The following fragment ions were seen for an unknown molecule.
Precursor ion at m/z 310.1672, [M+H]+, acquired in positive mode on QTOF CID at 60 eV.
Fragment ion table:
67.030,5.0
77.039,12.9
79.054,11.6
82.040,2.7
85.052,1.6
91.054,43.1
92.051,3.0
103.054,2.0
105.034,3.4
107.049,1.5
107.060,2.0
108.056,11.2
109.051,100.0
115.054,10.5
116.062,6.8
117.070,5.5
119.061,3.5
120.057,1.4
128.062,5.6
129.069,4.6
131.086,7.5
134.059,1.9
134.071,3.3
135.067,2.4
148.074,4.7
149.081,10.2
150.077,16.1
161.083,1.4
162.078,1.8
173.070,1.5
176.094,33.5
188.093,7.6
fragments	176.094 C8H10N5+; 150.077 C6H8N5+; 91.054 C7H7+
formula	C17H19N5O
rdbe	11
groups	aniline nitrogen, benzene ring, pyrimidine
smiles	Cc1cc(NC2CCOC(c3ccccc3)C2)n2ncnc2n1
